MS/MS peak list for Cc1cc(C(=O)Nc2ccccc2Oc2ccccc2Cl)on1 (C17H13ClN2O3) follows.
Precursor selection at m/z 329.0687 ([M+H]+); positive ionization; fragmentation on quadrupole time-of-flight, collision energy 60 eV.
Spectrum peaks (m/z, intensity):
77.038	5	C6H5+
80.050	13	C5H6N+
82.029	100	C4H4NO+
92.050	21	C6H6N+
99.000	5	C5H4Cl+
108.044	6	C6H6NO+
110.024	41	C5H4NO2+
120.045	16	C7H6NO+
127.055	5
128.063	13
129.070	30
139.055	7	C11H7+
154.066	28	C11H8N+
156.081	25	C11H10N+
166.065	14	C12H8N+
167.073	4	C12H9N+
182.060	7	C12H8NO+
183.069	64
184.075	39	C12H10NO+
193.052	7
CCS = 173.1
